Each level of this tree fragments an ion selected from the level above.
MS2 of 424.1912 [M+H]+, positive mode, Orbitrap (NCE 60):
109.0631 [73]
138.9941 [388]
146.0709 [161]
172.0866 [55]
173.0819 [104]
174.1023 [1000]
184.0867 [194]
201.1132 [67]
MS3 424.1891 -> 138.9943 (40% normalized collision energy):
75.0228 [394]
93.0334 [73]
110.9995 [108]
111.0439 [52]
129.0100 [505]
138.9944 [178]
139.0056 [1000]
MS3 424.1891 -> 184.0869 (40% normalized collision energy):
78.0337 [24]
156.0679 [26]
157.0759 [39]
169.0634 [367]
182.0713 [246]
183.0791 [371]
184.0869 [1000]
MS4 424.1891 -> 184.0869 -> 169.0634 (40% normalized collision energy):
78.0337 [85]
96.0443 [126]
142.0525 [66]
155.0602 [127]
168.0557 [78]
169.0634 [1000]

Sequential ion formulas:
C23H27ClN5O+ -(C16H23N5)-> C7H4ClO+
C23H27ClN5O+ -(C12H17ClN2O)-> C11H10N3+ -(CH3)-> C10H7N3+
Empirical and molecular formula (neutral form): C23H26ClN5O
Compound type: Organoheterocyclic compounds / Piperidines
2D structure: O=C(c1ccccc1Cl)N1CCC2(CC1)Nc1cccnc1N=C2NC1CCCC1
Name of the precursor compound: 1-(2-CHLOROBENZOYL)-N-CYCLOPENTYL-1'H-SPIRO[PIPERIDINE-4,2'-PYRIDO[2,3-B]PYRAZIN]-3'-AMINE
